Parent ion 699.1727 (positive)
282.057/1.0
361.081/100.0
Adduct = [2M+Na]+
Formula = C13H17F3N2O3S
Precursor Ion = C26H34F6N4NaO6S2+
Rdbe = 5
Instrument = Bruker timsTOF Pro 2
Collision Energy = 20/40/60 eV combined
Ccs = 249.8
